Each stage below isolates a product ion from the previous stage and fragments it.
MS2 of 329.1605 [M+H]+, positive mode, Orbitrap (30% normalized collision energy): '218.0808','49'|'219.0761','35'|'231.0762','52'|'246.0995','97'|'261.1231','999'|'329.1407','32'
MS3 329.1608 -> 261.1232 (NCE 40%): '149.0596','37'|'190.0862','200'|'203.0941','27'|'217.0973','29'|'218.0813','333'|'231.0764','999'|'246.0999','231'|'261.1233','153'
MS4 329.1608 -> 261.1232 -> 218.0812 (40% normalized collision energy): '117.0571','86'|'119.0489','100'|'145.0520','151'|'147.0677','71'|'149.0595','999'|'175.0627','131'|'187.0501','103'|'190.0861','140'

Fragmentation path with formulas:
C17H21N4O3+ -(C3H4N2)-> C14H17N2O3+ -(C2H5N)-> C12H12NO3+
{"formula": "C17H20N4O3", "smiles": "COc1ccc(OC)c2c1cc(C(=O)NCCn1ccnc1)n2C"}
